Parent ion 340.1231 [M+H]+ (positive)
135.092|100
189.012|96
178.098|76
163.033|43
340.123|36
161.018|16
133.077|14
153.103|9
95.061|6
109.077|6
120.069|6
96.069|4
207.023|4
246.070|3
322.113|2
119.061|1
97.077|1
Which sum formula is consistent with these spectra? C17H17N5OS. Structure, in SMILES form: Cc1cn2c(n1)CCC(NC(=O)c1csc(-c3ccccn3)n1)C2. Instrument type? Bruker timsTOF Pro 2. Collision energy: 40 eV. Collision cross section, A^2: 186.0.
